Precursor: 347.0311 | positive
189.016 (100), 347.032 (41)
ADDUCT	[M+H]+
FORMULA	C13H9F3N2O4S
SMILES	COC(=O)c1cnc(NC(=O)c2ccc(OC(F)(F)F)cc2)s1
INSTRUMENT	Bruker timsTOF Pro 2
COLLISION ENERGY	20 eV
CCS	174.9
